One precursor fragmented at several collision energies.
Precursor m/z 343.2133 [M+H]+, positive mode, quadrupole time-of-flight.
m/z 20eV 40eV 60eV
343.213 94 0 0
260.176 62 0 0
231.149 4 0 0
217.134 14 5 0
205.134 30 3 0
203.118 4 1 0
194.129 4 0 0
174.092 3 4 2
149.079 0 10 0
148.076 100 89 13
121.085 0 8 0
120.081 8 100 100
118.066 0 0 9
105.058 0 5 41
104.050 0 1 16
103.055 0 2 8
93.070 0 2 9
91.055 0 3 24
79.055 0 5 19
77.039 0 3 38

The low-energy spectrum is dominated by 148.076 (C9H10NO+), the high-energy spectrum by 120.081 (C8H10N+).
fragments: 260.176 C15H22N3O+, 217.134 C13H17N2O+, 205.134 C12H17N2O+, 148.076 C9H10NO+, 120.081 C8H10N+, 105.058 C7H7N+, 104.050 C7H6N+, 91.055 C7H7+
formula: C19H26N4O2
smiles: Cc1cc(CN2CCCN(C(=O)c3cccc(N(C)C)c3)CC2)no1
